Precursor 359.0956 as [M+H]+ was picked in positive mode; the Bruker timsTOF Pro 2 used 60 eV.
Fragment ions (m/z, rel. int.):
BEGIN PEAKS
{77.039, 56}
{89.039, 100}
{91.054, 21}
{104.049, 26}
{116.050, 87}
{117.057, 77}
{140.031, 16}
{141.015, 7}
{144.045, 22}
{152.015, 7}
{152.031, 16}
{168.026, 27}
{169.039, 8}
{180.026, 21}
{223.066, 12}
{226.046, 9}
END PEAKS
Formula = C17H12F2N4O3
Smiles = COC(=O)c1cc(NC(=O)c2cn(-c3ccccc3)nn2)c(F)cc1F
